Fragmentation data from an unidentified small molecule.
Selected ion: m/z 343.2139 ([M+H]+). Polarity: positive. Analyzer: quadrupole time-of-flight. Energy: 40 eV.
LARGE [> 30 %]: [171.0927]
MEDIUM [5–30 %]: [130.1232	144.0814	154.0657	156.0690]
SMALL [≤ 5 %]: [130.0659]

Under [M+H]+, neutral M equals 343.2139 - 1.0073 = 342.2066 Da.
Filtering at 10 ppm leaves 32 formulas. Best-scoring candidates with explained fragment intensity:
C10H28FN8O2P +2.7 ppm, 85%
C19H26N4O2 +3.1 ppm, 100%
C9H24F2N10O2 +4.2 ppm, 93%
C24H26N2 -8.7 ppm, 96%
m/z 130.1232 fits C19H26N4O2 (as C7H16NO+) and rules out C24H26N2.
Highest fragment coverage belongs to C19H26N4O2, which deviates by +3.1 ppm and has RDBE 9.
Annotated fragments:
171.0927 C11H11N2+, loss of C8H16N2O2
156.0690 C10H8N2+, loss of C9H19N2O2
154.0657 C11H8N+, loss of C8H19N3O2
130.1232 C7H16NO+, loss of C12H11N3O
Here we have 3-{[2-(3-methyl-1H-pyrazol-1-yl)phenyl]methyl}-1-[2-(oxan-2-yl)ethyl]urea, C19H26N4O2, whose SMILES is Cc1ccn(-c2ccccc2CNC(=O)NCCC2CCCCO2)n1.
